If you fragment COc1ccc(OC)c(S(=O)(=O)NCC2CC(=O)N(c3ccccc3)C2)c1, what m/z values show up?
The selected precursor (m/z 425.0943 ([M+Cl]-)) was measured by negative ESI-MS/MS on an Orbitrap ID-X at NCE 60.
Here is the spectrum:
质荷比 & 相对强度 \\
216.0324 & 100 \\
137.0476 & 18 \\
110.9750 & 15 \\
80.9646 & 31 \\
